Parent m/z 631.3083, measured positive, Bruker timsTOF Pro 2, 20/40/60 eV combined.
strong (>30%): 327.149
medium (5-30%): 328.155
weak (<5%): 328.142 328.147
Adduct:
[2M+Na]+
From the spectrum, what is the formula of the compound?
C17H21FN2O2
